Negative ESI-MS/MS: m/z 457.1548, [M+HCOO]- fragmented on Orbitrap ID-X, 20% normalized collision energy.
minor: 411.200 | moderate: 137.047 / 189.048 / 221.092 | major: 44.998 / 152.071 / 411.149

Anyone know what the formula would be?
C21H24N4O3S
Formula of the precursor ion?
C22H25N4O5S-
Annotate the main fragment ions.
411.149 C21H23N4O3S-; 221.092 C11H13N2O3-; 189.048 C10H9N2S-
Calc. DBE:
12
Proposed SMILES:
COc1cccc(NC(=O)NCCn2nc(-c3ccsc3)cc2C2CC2)c1OC
